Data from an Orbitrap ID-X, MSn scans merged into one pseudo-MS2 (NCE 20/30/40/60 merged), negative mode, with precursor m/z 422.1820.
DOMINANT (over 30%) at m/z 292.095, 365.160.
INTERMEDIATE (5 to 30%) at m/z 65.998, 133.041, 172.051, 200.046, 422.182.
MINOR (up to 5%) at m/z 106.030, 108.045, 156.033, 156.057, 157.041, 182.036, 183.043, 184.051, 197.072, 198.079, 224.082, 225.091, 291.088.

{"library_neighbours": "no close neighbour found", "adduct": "[M-H]-", "candidate_formulas": "C23H26FN5S (0.0 ppm), C12H31FN5O8P (-0.4 ppm), C14H26F5N5O4 (-2.9 ppm), C22H25N5O4 (-3.3 ppm), C19H34FNO4S2 (-4.8 ppm); 57 CHNOPSFCl formulas within 5 ppm", "formula": "C22H25N5O4", "fragments": "365.160 C20H21N4O3-; 133.041 C7H5N2O-; 108.045 C6H6NO-", "smiles": "CNC(=O)Nc1cc(Oc2cncc(C)c2)c(-c2ccc(OCC(C)(C)O)nc2)cn1"}
